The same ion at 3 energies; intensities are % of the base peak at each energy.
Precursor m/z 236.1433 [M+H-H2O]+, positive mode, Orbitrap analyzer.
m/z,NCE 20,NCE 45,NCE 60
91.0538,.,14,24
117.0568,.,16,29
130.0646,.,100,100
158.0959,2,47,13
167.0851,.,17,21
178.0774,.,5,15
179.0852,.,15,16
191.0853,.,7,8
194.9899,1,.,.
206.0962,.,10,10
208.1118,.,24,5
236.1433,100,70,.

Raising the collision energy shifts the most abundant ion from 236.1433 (C17H18N+) to 130.0646 (C9H8N+).
Fragments	208.1118 C15H14N+, 179.0852 C14H11+, 178.0774 C14H10+, 167.0851 C13H11+, 158.0959 C11H12N+, 130.0646 C9H8N+, 117.0568 C8H7N+, 91.0538 C7H7+
Formula	C17H19NO
Smiles	OC(c1ccccc1)(c1ccccc1)C1CCCN1
